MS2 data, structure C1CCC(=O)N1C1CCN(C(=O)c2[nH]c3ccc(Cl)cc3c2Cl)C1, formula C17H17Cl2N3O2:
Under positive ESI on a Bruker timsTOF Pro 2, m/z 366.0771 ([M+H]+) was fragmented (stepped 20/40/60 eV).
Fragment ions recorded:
**ABUNDANT, above 30% of base peak** 155.118
**LESS ABUNDANT, 5-30%** 126.092 138.092 156.961 181.097 183.972 211.967 366.078
**LOW ABUNDANCE, below 5%** 70.066 127.088
